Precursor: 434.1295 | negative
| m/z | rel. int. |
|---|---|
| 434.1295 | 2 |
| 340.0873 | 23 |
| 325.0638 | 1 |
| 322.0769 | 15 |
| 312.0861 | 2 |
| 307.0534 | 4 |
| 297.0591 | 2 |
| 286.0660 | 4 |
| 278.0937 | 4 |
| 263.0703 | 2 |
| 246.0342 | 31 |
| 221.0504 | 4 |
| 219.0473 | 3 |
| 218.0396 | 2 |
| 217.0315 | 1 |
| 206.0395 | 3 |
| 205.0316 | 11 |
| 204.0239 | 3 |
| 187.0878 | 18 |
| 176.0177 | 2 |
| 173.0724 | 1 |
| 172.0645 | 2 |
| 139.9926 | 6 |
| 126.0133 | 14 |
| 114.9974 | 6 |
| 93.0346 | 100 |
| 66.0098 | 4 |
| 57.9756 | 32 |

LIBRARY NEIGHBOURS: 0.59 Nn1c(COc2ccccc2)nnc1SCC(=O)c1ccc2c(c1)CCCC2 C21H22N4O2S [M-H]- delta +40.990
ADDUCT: [M-H]-
NEUTRAL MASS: 435.1365
CANDIDATE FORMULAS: C22H21N5O3S (+0.6 ppm), C16H28F3NO5S2 (+1.6 ppm), C19H28ClF2N3S2 (-3.1 ppm), C12H27FN5O7PS (+3.4 ppm), C15H24F3NO10 (+3.6 ppm); 102 CHNOPSFCl formulas within 5 ppm
FORMULA: C22H21N5O3S
FRAGMENTS: 340.0873 C16H14N5O2S-; 246.0342 C11H8N3O2S-; 93.0346 C6H5O-
GROUPS: ketone, thioether, benzene ring, pyrazole
SMILES: Cc1c(C(=O)CSc2n[nH]c(COc3ccccc3)n2)c(=O)n(-c2ccccc2)n1C
INSTRUMENT: Orbitrap ID-X
COLLISION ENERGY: 30% (normalized)
